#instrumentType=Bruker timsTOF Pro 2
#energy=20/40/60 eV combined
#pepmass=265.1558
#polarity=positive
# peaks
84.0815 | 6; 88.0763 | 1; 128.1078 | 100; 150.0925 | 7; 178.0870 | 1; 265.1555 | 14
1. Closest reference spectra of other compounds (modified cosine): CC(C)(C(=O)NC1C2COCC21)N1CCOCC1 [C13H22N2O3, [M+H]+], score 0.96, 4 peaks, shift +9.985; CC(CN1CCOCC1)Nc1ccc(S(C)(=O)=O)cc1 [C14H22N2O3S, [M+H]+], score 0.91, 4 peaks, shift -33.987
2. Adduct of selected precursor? [M+H]+
3. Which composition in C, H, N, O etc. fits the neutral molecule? C14H20N2O3
4. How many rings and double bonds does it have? 6
5. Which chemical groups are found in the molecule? amide, phenol, tertiary amine, benzene ring, morpholine
6. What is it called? N-(4-hydroxyphenyl)-2-methyl-2-(morpholin-4-yl)propanamide
7. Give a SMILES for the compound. CC(C)(C(=O)Nc1ccc(O)cc1)N1CCOCC1
